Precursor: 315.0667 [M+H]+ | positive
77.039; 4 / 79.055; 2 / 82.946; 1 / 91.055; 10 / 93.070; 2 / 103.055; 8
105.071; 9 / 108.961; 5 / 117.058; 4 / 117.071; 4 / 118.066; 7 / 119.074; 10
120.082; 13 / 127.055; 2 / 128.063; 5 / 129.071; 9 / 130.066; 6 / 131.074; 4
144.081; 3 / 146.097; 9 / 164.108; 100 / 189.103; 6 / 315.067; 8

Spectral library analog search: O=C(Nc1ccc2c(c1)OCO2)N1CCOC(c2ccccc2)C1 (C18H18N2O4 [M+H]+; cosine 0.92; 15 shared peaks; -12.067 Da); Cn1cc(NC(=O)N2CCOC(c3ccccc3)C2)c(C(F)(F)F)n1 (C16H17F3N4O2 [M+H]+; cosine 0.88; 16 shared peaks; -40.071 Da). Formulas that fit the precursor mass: C7H15ClF4N4OS (+1.0 ppm), C14H16Cl2N2O2 (+1.7 ppm), C8H16ClF4N2O2P (+6.4 ppm), C8H10F4N6OS (+6.8 ppm); 82 CHNOPSFCl formulas within 10 ppm. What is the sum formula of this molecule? C14H16Cl2N2O2. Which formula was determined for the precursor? C14H17Cl2N2O2+. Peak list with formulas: 164.108 C10H14NO+; 146.097 C10H12N+; 129.071 C10H9+; 120.082 C8H10N+; 119.074 C8H9N+; 105.071 C8H9+; 103.055 C8H7+; 91.055 C7H7+. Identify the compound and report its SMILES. O=C(NCC=C(Cl)Cl)N1CCOC(c2ccccc2)C1. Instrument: Bruker timsTOF Pro 2. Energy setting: stepped 20/40/60 eV. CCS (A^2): 171.1.
